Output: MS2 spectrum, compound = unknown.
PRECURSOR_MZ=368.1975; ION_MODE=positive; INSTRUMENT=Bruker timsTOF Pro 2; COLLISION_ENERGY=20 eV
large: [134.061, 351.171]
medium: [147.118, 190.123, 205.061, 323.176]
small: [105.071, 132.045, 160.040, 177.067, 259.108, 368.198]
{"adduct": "[M+H]+", "precursor_ion": "C21H26N3O3+", "formula": "C21H25N3O3", "groups": "amide; benzene ring", "smiles": "Cc1cccc(C(C)(C)CNC(=O)C(=O)Nc2ccccc2CC(N)=O)c1", "name": "N'-[2-(carbamoylmethyl)phenyl]-N-[2-methyl-2-(3-methylphenyl)propyl]ethanediamide"}
